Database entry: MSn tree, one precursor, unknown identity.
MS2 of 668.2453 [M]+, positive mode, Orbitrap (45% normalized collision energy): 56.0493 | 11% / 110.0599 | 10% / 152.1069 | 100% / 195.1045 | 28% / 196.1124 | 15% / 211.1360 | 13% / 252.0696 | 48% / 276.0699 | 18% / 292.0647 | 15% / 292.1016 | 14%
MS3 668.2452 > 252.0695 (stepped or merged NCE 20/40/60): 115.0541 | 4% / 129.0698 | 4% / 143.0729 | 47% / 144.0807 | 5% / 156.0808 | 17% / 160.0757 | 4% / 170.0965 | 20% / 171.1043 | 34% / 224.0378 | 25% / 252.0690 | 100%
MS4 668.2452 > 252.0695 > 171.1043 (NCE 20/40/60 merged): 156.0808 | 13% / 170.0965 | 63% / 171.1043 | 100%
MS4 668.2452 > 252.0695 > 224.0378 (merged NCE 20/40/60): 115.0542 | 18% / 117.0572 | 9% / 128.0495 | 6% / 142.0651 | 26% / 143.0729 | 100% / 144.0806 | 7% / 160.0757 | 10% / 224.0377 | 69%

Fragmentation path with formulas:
C34H42N3O7S2+ -(C22H28N2O4S)-> C12H14NO3S+ -(C2H4)-> C10H10NO3S+
{"formula": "C34H42N3O7S2+", "smiles": "C#CCNC(=O)CCCCC[N+]1=C(C=CC=C2N(CC)c3ccc(S(=O)(=O)O)cc3C2(C)C)C(C)(C)c2cc(S(=O)(=O)O)ccc21", "name": "Cy3-YNE"}
